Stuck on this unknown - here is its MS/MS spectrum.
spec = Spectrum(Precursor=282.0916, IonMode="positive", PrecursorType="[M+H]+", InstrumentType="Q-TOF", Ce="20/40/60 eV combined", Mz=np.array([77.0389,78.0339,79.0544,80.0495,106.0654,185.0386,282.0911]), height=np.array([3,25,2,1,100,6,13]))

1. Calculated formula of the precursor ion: C12H16N3O3S+
2. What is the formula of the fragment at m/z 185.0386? C7H9N2O2S+
3. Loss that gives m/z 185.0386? C5H7NO
4. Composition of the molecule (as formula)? C12H15N3O3S
5. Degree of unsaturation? 7
6. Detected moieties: sulfonamide, pyridine
7. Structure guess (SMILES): Cc1noc(C)c1S(=O)(=O)NC(C)c1ccccn1
